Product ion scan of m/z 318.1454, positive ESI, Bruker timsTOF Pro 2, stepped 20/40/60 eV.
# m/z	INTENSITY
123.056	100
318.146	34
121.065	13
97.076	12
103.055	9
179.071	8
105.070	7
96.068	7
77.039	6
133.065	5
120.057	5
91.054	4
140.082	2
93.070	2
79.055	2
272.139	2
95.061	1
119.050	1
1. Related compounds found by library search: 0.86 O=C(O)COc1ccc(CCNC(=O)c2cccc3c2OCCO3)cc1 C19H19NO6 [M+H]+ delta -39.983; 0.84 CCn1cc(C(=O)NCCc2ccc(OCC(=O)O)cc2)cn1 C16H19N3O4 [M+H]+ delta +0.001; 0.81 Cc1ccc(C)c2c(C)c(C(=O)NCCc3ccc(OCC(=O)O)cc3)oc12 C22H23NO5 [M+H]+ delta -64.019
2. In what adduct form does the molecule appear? [M+H]+
3. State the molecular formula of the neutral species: C16H19N3O4
4. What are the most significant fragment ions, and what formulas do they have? 123.056 C6H7N2O+, 121.065 C8H9O+, 97.076 C5H9N2+
5. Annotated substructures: carboxylic acid; amide; benzene ring; pyrazole
6. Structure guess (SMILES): Cc1c(C(=O)NCCc2ccc(OCC(=O)O)cc2)cnn1C
